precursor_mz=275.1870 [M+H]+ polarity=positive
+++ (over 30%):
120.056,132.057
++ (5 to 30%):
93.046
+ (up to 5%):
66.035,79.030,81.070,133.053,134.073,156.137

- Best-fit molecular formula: C15H22N4O
- MS2 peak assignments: 132.057 C7H6N3+, 120.056 C6H6N3+
- What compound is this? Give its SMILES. CC(C)C1OCCC1CNCc1cnc2cnccn12
- MS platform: Bruker timsTOF Pro 2
- CE: 40 eV
- CCS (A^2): 168.3
